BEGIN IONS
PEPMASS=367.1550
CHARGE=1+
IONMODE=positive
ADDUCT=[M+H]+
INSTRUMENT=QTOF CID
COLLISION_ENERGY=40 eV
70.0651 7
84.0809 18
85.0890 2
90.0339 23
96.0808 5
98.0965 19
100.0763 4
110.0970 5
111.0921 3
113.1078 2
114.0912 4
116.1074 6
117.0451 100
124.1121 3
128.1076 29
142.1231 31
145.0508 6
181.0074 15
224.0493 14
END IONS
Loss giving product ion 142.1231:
C7H7N5O2S
State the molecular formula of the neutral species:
C15H22N6O3S
RDBE:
8
Report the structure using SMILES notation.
c1ccc(S(=O)(=O)NCCN2CC(C)OC(C)C2)cc1-n1cnnn1
